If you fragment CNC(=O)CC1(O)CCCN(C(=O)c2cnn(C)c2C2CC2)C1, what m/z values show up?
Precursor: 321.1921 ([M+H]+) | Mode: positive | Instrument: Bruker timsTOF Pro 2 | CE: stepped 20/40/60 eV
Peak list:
149.072 999
121.076 807
155.118 414
94.065 148
321.192 147
96.081 144
80.049 126
105.045 111
Collision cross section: 173.2
